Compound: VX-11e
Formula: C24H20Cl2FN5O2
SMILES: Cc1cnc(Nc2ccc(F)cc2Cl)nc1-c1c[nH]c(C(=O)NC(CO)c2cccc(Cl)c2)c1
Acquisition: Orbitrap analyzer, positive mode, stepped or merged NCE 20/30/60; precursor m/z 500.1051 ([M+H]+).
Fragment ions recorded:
# LARGE (30-100%)
347.0710, 329.0607, 265.0885, 500.1046
# MEDIUM (5-30%)
301.0654, 131.0604, 293.0836, 266.0965, 311.0941, 274.0543, 146.0713, 225.0700, 261.0463, 226.0778, 159.0553, 238.0775, 132.0682, 263.0728, 158.0713
# SMALL (0-5%)
176.0820
